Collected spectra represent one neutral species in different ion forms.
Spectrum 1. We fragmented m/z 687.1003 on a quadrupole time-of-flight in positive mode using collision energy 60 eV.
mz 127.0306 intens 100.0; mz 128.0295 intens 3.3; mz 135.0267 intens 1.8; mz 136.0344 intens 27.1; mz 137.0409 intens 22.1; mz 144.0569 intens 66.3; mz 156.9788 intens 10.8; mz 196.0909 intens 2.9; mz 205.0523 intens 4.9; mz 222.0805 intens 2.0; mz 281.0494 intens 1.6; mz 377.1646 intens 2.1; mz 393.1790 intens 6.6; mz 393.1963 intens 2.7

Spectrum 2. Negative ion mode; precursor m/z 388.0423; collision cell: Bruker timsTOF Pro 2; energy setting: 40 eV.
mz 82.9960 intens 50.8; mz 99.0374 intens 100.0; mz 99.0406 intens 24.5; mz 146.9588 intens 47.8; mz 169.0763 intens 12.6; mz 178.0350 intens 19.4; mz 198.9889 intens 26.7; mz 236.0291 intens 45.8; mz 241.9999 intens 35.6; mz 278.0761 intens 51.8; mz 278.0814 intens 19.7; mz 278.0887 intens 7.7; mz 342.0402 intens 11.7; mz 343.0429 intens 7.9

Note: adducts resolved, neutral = 343.0465 from 687.1003 as [2M+H]+, 343.0441 from 388.0423 as [M+HCOO]-.
Molecular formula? C13H14FN3O3S2
For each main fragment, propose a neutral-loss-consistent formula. from the [2M+H]+ precursor, 144.0569 C5H7FN3O+; 127.0306 C5H4FN2O+
Molecular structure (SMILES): Cc1[nH]nc(C(=O)NC2CC(C)S(=O)(=O)c3sccc32)c1F
